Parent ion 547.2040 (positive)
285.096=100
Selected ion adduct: [2M+Na]+
Exact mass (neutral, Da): 262.1066
Neutral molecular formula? C12H14N4O3
Elemental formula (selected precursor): C24H28N8NaO6+
Q: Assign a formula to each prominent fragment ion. 285.096 C12H14N4NaO3+
Instrument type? Bruker timsTOF Pro 2
Which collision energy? 20 eV
Collision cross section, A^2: 239.2
